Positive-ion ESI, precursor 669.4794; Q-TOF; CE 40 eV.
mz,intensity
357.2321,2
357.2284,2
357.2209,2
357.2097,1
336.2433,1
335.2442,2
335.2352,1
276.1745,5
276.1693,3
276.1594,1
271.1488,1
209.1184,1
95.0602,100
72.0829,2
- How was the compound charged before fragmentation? [2M+H]+
- MONOISOTOPIC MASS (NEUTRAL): 334.2369
- Deduce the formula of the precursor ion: C36H61N8O4+
- Which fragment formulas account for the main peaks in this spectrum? 95.0602 C5H7N2+
- The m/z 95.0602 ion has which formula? C5H7N2+
- Formula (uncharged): C18H30N4O2
- Double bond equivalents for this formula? 6
- Predicted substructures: amide; pyrazole
- What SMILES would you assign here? C(NC(=O)CC1CCCCC1)C(=O)N(Cc1cnn(C)c1)C(C)C
